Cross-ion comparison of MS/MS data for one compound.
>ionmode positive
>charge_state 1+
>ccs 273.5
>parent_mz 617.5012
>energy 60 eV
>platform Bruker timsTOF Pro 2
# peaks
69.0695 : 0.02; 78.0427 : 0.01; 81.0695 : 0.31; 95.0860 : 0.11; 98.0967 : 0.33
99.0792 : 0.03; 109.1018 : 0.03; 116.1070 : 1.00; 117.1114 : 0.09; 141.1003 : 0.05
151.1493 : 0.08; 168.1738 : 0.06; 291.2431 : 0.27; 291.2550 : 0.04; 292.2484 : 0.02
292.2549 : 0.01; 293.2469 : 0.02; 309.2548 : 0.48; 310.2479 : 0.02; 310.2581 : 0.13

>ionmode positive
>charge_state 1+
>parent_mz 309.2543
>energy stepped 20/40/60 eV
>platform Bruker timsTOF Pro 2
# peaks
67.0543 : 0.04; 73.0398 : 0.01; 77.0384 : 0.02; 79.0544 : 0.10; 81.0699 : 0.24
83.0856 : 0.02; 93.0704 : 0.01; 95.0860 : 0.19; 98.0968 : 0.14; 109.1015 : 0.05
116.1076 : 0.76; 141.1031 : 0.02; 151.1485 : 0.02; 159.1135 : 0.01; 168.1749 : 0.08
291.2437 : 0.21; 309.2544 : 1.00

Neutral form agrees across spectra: 308.2470 from 617.5012 as [2M+H]+, 308.2470 from 309.2543 as [M+H]+.
Formula: C18H32N2O2
Fragments: from the [2M+H]+ precursor, 309.2548 C18H33N2O2+, 291.2431 C18H31N2O+, 116.1070 C6H14NO+, 98.0967 C6H12N+, 81.0695 C6H9+
Smiles: O=C(NCCC1CC(O)C1)NC1CCC2(CCCCC2)CC1
